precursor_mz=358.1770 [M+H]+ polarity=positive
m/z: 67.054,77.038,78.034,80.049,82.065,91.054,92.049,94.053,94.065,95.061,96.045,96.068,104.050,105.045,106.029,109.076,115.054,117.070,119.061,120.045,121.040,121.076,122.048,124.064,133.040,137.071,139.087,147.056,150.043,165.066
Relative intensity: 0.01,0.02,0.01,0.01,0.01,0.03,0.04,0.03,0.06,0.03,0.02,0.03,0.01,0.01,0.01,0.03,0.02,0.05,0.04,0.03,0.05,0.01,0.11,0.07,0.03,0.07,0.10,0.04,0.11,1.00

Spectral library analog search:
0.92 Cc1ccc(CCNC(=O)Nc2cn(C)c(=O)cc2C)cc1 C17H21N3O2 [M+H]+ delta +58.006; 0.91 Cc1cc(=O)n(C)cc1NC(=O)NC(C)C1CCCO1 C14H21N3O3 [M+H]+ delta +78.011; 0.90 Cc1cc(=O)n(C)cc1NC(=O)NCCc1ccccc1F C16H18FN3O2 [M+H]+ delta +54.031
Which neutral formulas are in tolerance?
C19H23N3O4 (+2.4 ppm), C10H28N7O3PS (-4.1 ppm), C19H24ClN5 (-6.4 ppm), C18H26F2NO2P (+7.8 ppm), C17H22F3N3O2 (+9.3 ppm); 53 CHNOPSFCl formulas within 10 ppm
Molecular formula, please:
C19H23N3O4
Top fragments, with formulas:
165.066 C8H9N2O2+; 150.043 C7H6N2O2+; 122.048 C6H6N2O+
Proposed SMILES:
OC(=O)CCC(Cc1ccccc1)NC(=O)Nc1cn(C)c(=O)cc1C
Instrument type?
Bruker timsTOF Pro 2
Which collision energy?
60 eV
Collision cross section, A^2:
185.0
